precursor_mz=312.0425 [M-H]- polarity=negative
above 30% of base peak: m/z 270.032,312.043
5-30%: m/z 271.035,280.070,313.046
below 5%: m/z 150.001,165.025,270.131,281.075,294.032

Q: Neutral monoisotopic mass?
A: 313.0497
Q: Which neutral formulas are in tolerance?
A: C15H8FN3O4 (-0.3 ppm), C13H10F3N3OS (+0.3 ppm), C12H12ClF4NO2 (+1.6 ppm); 69 CHNOPSFCl formulas within 10 ppm
Q: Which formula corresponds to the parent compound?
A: C13H10F3N3OS
Q: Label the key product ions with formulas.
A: 294.032 C13H7F3N3S-; 270.032 C11H7F3N3S-
Q: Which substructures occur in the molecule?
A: amide; benzene ring; pyrimidine; trifluoromethyl
Q: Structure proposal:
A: CC(=O)Nc1ccc(Sc2nccc(C(F)(F)F)n2)cc1
Q: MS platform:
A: Bruker timsTOF Pro 2
Q: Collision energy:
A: 20 eV
Q: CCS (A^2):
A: 172.0
